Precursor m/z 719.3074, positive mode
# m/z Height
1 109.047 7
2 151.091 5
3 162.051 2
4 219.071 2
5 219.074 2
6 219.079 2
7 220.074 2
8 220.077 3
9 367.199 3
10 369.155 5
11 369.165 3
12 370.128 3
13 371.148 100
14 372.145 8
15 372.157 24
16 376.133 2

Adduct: [2M+Na]+
Neutral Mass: 348.1586
Formula: C20H20N4O2
Smiles: Cc1[nH]nc2ncc(C(=O)N3CCC4(CCc5ccccc5O4)C3)cc12
Instrument: Bruker timsTOF Pro 2
Collision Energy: 20/40/60 eV combined
Ccs: 268.1
